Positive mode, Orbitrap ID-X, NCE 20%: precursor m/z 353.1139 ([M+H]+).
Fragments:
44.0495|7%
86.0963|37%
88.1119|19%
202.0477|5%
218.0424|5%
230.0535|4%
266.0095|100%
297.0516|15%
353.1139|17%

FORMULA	C14H19F3N2O3S
SMILES	CCCCN(C)S(=O)(=O)c1ccc(NC(=O)CC(F)(F)F)cc1
